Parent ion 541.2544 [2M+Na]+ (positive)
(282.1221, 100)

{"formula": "C14H17N3O2", "precursor_ion": "C28H34N6NaO4+", "rdbe": "8", "instrument": "Bruker timsTOF Pro 2", "collision_energy": "20 eV", "ccs": "229.7"}
